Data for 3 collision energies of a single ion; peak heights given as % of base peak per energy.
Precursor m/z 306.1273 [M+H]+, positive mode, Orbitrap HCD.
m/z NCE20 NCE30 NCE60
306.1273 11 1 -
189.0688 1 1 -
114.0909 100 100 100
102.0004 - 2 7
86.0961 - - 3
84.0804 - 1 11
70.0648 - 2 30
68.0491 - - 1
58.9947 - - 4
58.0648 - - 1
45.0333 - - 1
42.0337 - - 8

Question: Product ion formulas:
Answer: 114.0909 C6H12NO+; 84.0804 C5H10N+; 70.0648 C4H8N+
Question: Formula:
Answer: C15H19N3O2S
Question: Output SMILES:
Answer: Cc1ccc(-c2nnc(SCCN3CCOCC3)o2)cc1
